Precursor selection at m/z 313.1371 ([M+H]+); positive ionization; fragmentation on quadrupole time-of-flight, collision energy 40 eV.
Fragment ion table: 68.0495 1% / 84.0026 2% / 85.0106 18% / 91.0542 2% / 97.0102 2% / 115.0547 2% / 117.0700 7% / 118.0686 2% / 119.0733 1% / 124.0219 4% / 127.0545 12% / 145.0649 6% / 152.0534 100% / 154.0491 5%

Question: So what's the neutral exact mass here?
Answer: 312.1296
Question: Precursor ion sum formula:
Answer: C18H21N2OS+
Question: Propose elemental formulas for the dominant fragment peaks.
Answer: 152.0534 C8H10NS+; 127.0545 C10H7+; 117.0700 C9H9+
Question: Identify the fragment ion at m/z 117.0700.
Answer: C9H9+
Question: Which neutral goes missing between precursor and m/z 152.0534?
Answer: C10H11NO
Question: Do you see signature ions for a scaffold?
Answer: 91.0542 = benzyl/tropylium
Question: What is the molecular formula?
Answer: C18H20N2OS
Question: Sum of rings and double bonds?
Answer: 10
Question: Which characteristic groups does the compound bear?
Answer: amide; benzene ring; thiazole
Question: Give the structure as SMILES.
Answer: CC(NC(=O)C1CC1c1ccccc1)c1csc(C2CC2)n1
